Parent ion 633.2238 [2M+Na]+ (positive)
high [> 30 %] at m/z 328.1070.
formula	C15H16FN3O3
rdbe	9
instrument	Bruker timsTOF Pro 2
collision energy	40 eV
ccs	232.0
